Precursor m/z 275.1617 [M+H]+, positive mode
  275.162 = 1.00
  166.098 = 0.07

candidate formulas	C15H21F3O (-0.1 ppm), C13H18N6O (+0.8 ppm), C10H19FN6O2 (-3.4 ppm), C18H20F2 (+4.1 ppm), C12H22F4O2 (-4.3 ppm); 6 CHNOPSFCl formulas within 5 ppm
formula	C13H18N6O
smiles	COCc1nc(C)cc(N2CC(c3n[nH]c(C)n3)C2)n1
instrument	Orbitrap ID-X
collision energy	NCE 20
